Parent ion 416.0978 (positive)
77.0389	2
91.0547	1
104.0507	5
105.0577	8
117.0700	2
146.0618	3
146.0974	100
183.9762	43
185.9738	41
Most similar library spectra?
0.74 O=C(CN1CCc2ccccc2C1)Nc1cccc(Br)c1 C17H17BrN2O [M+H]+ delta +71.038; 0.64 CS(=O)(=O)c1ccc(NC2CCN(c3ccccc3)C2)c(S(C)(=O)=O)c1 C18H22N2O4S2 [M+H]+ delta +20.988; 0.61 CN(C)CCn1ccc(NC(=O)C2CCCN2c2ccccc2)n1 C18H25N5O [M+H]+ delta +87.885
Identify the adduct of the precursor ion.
[M+H]+
Calculate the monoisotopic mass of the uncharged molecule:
415.0895
Predicted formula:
C20H22BrN3O2
Elemental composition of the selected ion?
C20H23BrN3O2+
What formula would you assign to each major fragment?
183.9762 C7H7BrN+; 146.0974 C10H12N+; 105.0577 C7H7N+
Top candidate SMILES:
CN(CC(=O)Nc1ccc2c(c1)CCC2)CC(=O)Nc1ccccc1Br
Chemical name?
2-({[(2-bromophenyl)carbamoyl]methyl}(methyl)amino)-N-(2,3-dihydro-1H-inden-5-yl)acetamide
Instrument:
Bruker timsTOF Pro 2
CE:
60 eV
CCS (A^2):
194.2
